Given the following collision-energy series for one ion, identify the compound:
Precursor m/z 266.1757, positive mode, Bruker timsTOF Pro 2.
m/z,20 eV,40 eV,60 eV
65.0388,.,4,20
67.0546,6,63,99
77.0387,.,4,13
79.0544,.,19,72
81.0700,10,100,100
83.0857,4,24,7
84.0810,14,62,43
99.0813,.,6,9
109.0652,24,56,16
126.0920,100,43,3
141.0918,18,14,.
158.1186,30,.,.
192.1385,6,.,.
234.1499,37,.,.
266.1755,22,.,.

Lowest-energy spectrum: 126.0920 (C7H12NO+) on top. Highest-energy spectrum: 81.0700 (C6H9+) on top.
ADDUCT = [M+H]+
FORMULA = C15H23NO3
SMILES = COC(=O)CC1(NC(=O)CC2C=CCC2)CCCC1
